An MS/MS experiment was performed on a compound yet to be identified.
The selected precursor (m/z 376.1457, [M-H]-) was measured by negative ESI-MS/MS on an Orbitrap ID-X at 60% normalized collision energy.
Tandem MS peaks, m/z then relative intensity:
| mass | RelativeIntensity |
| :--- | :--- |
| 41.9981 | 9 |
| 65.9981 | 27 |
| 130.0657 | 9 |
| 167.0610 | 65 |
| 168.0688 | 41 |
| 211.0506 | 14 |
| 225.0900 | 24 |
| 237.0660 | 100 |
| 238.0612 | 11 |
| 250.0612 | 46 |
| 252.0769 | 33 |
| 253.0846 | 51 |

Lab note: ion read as [M-H]-, so M = 376.1457 + 1.0073 = 377.1530 Da.
49 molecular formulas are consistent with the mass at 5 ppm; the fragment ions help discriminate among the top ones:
C17H23N5O3S +2.2 ppm, 89%
C22H20FN3O2 -2.6 ppm, 100%
C13H22F2N7O2P -2.9 ppm, 97%
Fragments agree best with C22H20FN3O2, which has 14 rings plus double bonds and a -2.6 ppm error.
Fragment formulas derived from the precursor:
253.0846 C14H11N3O2-, loss of C8H8F
252.0769 C14H10N3O2-, loss of C8H9F
250.0612 C14H8N3O2-, loss of C8H11F
238.0612 C13H8N3O2-, loss of C9H11F
237.0660 C14H9N2O2-, loss of C8H10FN
211.0506 C12H7N2O2-, loss of C10H12FN
168.0688 C11H8N2-, loss of C11H11FNO2
167.0610 C11H7N2-, loss of C11H12FNO2
65.9981 C3NO-, loss of C19H19FN2O
Likely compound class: Carboxylic acids and derivatives / Amino acids, peptides, and analogues
Answer: IM-12; C22H20FN3O2; Cc1[nH]c2ccccc2c1C1=C(NCCc2ccc(F)cc2)C(=O)N(C)C1=O
